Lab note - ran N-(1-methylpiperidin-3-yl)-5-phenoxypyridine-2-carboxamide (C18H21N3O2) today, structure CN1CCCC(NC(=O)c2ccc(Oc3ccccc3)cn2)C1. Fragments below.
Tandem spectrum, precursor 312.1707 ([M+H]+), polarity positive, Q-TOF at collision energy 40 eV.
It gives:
strong (>30%): 98.0970 [C6H12N+]
medium (5-30%): 70.0658 [C4H8N+] 96.0813 [C6H10N+] 170.0607 [C11H8NO+]
